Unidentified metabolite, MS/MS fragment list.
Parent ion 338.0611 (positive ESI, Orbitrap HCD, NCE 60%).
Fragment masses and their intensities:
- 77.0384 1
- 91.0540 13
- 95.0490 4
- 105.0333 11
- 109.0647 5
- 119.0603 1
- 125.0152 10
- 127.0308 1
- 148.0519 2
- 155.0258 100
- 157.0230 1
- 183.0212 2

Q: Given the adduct [M+H]+, what is the neutral mass? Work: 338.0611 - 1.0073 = 337.0538 Da.
Of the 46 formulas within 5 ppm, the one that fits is C16H16ClNO3S (-0.4 ppm, RDBE 9).
Can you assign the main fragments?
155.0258 C8H8ClO+, loss of C8H9NO2S
125.0152 C7H6Cl+, loss of C9H11NO3S; chlorobenzyl
109.0647 C7H9O+, loss of C9H8ClNO2S
105.0333 C7H5O+, loss of C9H12ClNO2S
91.0540 C7H7+, loss of C9H10ClNO3S; benzyl/tropylium
Here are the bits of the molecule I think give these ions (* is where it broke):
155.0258 *C(=O)C(*)c1ccccc1Cl
125.0152 *C(*)c1ccccc1Cl
Chemical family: Amino acids, peptides, and analogues
Taken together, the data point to clopidogrel thiolactone (C16H16ClNO3S; COC(=O)C(c1ccccc1Cl)N1CCC2SC(=O)C=C2C1).
